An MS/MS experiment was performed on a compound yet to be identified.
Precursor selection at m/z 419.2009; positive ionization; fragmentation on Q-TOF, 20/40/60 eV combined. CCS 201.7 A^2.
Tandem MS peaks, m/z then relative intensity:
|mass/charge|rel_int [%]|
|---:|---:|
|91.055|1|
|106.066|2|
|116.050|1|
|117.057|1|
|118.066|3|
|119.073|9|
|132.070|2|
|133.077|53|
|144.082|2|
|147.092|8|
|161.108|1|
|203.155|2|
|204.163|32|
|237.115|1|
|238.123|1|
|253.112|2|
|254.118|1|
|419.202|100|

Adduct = [M+H]+
Neutral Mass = 418.1926
Precursor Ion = C22H31N2O4S+
Fragments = 204.163 C13H20N2+; 147.092 C9H11N2+; 133.077 C8H9N2+; 119.073 C8H9N+; 118.066 C8H8N+
Formula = C22H30N2O4S
Rdbe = 9
Groups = methoxy, tertiary amine, aniline nitrogen, sulfonamide, benzene ring
Smiles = COc1cc(C)c(S(=O)(=O)Nc2cccc3c2CN(CCC(C)C)C3)cc1OC
